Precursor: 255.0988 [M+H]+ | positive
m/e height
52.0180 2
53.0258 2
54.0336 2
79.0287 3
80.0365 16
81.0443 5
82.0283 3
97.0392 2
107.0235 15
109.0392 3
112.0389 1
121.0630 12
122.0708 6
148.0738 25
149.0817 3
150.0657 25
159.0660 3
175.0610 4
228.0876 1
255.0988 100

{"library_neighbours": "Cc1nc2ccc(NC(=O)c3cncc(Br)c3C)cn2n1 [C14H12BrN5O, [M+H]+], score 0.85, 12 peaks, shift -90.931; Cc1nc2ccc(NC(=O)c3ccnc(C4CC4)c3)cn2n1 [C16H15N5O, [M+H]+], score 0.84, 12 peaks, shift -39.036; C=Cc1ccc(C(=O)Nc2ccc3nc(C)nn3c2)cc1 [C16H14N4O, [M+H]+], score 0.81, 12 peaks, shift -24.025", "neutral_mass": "254.0916", "candidate_formulas": "C12H10N6O (-0.3 ppm), C12H18N2S2 (+1.5 ppm), C10H19ClO5 (-2.3 ppm), C10H20FO2PS (+3.8 ppm), C9H11FN6O2 (-4.8 ppm); 13 CHNOPSFCl formulas within 5 ppm", "formula": "C12H10N6O", "fragments": "148.0738 C7H8N4+; 107.0235 C5H3N2O+; 80.0365 C4H4N2+", "rdbe": "11", "groups": "amide; pyridine; pyrimidine", "smiles": "Cc1nc2ccc(NC(=O)c3cncnc3)cn2n1", "instrument": "Orbitrap ID-X", "collision_energy": "NCE 20/45/60 merged"}
